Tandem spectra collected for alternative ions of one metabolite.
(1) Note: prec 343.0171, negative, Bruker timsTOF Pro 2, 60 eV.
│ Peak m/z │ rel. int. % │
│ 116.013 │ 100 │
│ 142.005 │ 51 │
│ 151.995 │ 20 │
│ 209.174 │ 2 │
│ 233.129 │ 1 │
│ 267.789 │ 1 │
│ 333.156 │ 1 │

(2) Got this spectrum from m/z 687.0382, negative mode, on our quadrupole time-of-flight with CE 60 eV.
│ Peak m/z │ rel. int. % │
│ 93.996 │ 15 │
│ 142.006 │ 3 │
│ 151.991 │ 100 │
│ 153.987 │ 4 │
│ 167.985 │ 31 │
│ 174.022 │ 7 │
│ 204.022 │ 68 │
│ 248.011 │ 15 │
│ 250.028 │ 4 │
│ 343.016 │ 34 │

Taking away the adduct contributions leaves 344.0244 from 343.0171 as [M-H]-, 344.0227 from 687.0382 as [2M-H]-.
{"formula": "C13H13ClN2O5S", "fragments": "from the [2M-H]- precursor, 250.028 C12H9ClNO3-, 174.022 C6H8NO3S-, 167.985 C7H3ClNO2-, 151.991 C7H3ClNO-, 93.996 CH4NO2S-", "smiles": "CNS(=O)(=O)c1cc(C(=O)Nc2ccc(Cl)cc2O)c(C)o1"}
